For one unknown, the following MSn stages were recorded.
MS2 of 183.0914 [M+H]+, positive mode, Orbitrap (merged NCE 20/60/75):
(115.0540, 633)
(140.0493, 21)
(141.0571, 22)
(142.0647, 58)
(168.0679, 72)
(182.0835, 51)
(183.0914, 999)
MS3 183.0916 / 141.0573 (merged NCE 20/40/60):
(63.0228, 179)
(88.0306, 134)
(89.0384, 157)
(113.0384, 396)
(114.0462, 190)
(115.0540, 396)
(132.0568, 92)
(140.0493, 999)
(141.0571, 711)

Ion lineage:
C12H11N2+, minus C2H4N gives C10H7N+
Q: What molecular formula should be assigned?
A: C12H10N2
Q: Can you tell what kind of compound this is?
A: Alkaloids and derivatives > Harmala alkaloids
Q: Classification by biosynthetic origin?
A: Alkaloids > Tryptophan alkaloids
Q: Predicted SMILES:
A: Cc1nccc2c1[nH]c1ccccc12
Q: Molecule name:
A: Harman
